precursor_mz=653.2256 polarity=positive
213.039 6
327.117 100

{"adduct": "[2M+H]+", "formula": "C18H18N2O2S", "instrument": "Bruker timsTOF Pro 2", "collision_energy": "20 eV", "ccs": "242.7"}
